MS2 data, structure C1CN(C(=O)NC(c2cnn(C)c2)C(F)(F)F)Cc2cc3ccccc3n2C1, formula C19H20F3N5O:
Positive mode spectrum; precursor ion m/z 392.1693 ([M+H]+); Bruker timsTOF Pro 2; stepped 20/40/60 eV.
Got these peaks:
113.052:12 130.066:4 143.074:5 144.082:100 156.081:3[C11H10N+] 163.049:59[C6H6F3N2+] 170.097:26 185.108:5[C12H13N2+] 187.124:7 206.055:6[C7H7F3N3O+] 213.103:45[C13H13N2O+] 265.095:4 306.123:6 310.117:23[C15H15F3N3O+] 375.144:36[C19H18F3N4O+] 392.170:41[C19H21F3N5O+]
CCS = 177.1
